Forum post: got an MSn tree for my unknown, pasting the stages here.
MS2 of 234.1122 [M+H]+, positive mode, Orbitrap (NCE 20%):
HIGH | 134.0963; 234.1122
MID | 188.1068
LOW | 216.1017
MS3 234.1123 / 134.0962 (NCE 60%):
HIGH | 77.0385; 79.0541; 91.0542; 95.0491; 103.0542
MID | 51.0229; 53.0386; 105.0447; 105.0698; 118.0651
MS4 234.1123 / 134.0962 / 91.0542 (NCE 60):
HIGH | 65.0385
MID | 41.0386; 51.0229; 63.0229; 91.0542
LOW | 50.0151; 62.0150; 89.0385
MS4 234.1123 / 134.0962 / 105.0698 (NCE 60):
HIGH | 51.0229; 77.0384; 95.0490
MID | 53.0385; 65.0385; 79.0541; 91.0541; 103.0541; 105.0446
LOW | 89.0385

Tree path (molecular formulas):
C13H16NO3+, minus C4H4O3 gives C9H12N+, minus C2H5N gives C7H7+
C13H16NO3+, minus C4H4O3 gives C9H12N+, minus CH3N gives C8H9+
Chemical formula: C13H15NO3. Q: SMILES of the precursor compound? Cc1ccc(N2CC(C(=O)O)CC2=O)cc1C.
